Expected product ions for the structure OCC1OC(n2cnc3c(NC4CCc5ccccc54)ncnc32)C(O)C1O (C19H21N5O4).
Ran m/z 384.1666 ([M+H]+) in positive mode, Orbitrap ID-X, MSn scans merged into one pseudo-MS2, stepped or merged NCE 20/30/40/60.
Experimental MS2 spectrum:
ABUNDANT: 136.0619 [C5H6N5+]. LESS ABUNDANT: 65.0135,67.0291,92.0244,117.0700 [C9H9+],119.0353 [C5H3N4+],137.0459,161.0837,188.0947,252.1247 [C14H14N5+],268.1044 [C10H14N5O4+],384.1669 [C19H22N5O4+]. LOW ABUNDANCE: 91.0542 [C7H7+],94.0400,115.0543 [C9H7+].
